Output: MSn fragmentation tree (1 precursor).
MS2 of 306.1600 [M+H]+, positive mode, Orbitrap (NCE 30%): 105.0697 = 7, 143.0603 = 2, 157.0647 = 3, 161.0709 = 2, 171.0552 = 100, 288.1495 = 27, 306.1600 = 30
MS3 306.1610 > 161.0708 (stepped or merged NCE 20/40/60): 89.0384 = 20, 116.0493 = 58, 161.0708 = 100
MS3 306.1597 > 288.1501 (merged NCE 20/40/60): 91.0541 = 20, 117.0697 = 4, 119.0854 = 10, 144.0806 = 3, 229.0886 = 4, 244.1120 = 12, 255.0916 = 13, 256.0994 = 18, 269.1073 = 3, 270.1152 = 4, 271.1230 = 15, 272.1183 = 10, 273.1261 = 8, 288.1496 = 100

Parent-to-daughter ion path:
C19H20N3O+ -(H2O)-> C19H18N3+
Q: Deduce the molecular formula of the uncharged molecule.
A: C19H19N3O
Q: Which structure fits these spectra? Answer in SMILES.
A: Cc1cc(C)c(NC(=O)c2cc3ccccc3nc2N)c(C)c1
